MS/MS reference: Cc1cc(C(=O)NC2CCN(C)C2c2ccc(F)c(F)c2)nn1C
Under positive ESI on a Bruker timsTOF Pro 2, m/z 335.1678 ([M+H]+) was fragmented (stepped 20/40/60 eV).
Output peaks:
[123.056,100] C6H7N2O+
[127.036,8] C7H5F2+
[133.045,8] C9H6F+
[151.036,2] C9H5F2+
[153.051,13] C9H7F2+
[154.098,2] C7H12N3O+
[165.051,3] C10H7F2+
[167.062,2]
[179.054,3] C10H7F2N+
[180.062,2] C10H8F2N+
[181.069,2] C10H9F2N+
[182.078,2] C10H10F2N+
[194.078,7] C11H10F2N+
[196.094,40] C11H12F2N+
[292.125,5] C15H16F2N3O+
[335.168,93] C17H21F2N4O+
CCS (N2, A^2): 181.6
